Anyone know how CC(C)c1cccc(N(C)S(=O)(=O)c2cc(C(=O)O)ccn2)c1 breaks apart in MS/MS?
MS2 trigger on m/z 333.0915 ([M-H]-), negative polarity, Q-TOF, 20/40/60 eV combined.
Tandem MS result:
m/z;abundance;Annotation
148.1130;100;C10H14N-
212.0749;51;C10H14NO2S-
225.1401;13;
289.1021;4;C15H17N2O2S-
333.0926;7;C16H17N2O4S-
CCS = 177.7
